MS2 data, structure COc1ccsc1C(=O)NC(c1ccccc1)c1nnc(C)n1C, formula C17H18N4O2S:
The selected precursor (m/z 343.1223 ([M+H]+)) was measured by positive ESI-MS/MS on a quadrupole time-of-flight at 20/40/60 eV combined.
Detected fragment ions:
mz;relative abundance;Ion
97.983;0.04;
98.072;0.20;C4H8N3+
116.050;0.04;C8H6N+
117.058;0.17;C8H7N+
125.978;0.19;
141.001;1.00;C6H5O2S+
142.998;0.06;
145.076;0.06;
186.103;0.83;C11H12N3+
246.059;0.06;C13H12NO2S+
343.123;0.25;C17H19N4O2S+
